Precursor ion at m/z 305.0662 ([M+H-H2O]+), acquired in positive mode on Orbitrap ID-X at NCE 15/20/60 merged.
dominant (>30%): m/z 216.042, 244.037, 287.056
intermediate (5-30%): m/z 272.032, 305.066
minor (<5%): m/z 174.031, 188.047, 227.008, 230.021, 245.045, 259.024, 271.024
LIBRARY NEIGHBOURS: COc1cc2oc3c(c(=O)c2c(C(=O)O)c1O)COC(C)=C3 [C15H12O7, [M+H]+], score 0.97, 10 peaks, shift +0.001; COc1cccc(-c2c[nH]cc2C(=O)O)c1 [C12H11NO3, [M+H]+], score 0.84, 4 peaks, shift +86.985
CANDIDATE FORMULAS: C16H18O3S2 (-0.8 ppm), C8H11F5N4O4 (-1.7 ppm), C15H14O8 (+1.9 ppm), C17H11FN4S (+2.0 ppm), C10H19N4O2PS2 (+2.4 ppm); 39 CHNOPSFCl formulas within 5 ppm
FORMULA: C15H14O8
FRAGMENTS: 287.056 C15H11O6+; 272.032 C14H8O6+; 244.037 C13H8O5+; 230.021 C12H6O5+; 216.042 C12H8O4+
CLASS: Organoheterocyclic compounds > Benzopyrans > 1-benzopyrans
SMILES: COC(=O)c1c(O)c(O)cc2oc3c(c(=O)c12)COC(C)(O)C3
